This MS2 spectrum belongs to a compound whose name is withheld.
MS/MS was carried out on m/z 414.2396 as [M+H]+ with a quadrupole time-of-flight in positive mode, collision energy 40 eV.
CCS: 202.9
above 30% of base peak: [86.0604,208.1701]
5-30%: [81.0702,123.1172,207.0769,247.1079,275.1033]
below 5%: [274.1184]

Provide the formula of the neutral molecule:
C23H31N3O4
Does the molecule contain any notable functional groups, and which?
amide, methoxy, benzene ring, pyrimidine
Top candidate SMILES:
COc1cc2ncn(CCCC(=O)NC(C)C3CC4CCC3C4)c(=O)c2cc1OC
